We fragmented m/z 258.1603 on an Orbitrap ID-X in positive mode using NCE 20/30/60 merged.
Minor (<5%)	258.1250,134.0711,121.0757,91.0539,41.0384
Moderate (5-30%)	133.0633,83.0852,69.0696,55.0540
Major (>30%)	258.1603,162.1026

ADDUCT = [M+H]+
NEUTRAL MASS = 257.1528
PRECURSOR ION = C15H20N3O+
FRAGMENTS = 162.1026 C9H12N3+, 133.0633 C7H7N3+, 69.0696 C5H9+, 55.0540 C4H7+, 41.0384 C3H5+
FORMULA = C15H19N3O
RDBE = 8
GROUPS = amide; aniline nitrogen; pyridine; pyrrolidine
SMILES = CC(C(=O)N1c2ccncc2N2CCC1C2)C1CC1
